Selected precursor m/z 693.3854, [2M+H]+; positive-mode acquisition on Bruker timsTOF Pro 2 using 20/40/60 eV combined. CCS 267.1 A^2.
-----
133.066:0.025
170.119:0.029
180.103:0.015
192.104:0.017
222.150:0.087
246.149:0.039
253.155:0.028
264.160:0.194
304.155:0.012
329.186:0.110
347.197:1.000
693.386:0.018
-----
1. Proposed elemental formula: C19H26N2O4
2. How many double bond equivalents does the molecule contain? 8
3. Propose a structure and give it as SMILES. CC1(C)CN(C(=O)CC2CCC(=O)N2)CC(COc2ccccc2)O1
